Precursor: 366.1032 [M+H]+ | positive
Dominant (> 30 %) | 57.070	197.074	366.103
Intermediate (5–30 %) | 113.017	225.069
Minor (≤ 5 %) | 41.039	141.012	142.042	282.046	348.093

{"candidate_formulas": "C13H19NO11 (+0.3 ppm), C23H12FN3O (-1.4 ppm), C17H20ClN3O2S (-1.5 ppm), C10H23Cl2FN5O2P (+2.4 ppm); 57 CHNOPSFCl formulas within 5 ppm", "formula": "C17H20ClN3O2S", "diagnostic_ions": "57.070 = butyl cation", "smiles": "Cc1ccc(NC(=O)Cc2csc(NC(=O)C(C)(C)C)n2)cc1Cl", "instrument": "Orbitrap ID-X, MSn scans merged into one pseudo-MS2", "collision_energy": "NCE 20/30/40/60 merged"}
